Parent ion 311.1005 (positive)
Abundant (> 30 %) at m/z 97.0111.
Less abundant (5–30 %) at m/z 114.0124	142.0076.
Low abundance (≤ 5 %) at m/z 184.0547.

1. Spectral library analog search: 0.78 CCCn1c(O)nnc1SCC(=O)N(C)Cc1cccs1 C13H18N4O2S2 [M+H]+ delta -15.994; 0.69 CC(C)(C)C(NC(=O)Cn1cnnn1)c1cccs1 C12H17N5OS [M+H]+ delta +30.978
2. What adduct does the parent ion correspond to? [M+H]+
3. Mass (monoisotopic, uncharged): 310.0922
4. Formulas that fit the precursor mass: C11H19ClN2O6 (+0.2 ppm), C13H18N4OS2 (+3.3 ppm), C13H18F3O3P (-4.3 ppm), C21H11FN2 (+8.4 ppm); 59 CHNOPSFCl formulas within 10 ppm
5. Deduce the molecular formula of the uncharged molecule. C13H18N4OS2
6. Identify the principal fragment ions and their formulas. 184.0547 C7H10N3OS+, 142.0076 C4H4N3OS+, 114.0124 C3H4N3S+, 97.0111 C5H5S+
7. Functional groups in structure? amide, thioether, thiophene
8. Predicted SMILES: CC(C)n1cnnc1SCC(=O)N(C)Cc1cccs1
9. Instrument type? Bruker timsTOF Pro 2
10. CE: 40 eV
11. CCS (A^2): 170.3
